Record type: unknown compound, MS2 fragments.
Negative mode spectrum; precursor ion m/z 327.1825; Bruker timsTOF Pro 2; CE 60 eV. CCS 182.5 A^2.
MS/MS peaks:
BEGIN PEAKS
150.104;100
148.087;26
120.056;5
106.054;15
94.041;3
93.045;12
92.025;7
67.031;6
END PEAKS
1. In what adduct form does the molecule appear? [M-H]-
2. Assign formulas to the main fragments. 150.104 C8H12N3-, 148.087 C8H10N3-, 106.054 C6H6N2-
3. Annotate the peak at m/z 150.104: C8H12N3-
4. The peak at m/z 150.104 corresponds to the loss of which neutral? C10H11NO2
5. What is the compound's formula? C18H24N4O2
6. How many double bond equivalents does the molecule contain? 9
7. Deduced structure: COCC(NC(=O)N1CCCCC1c1ncc[nH]1)c1ccccc1
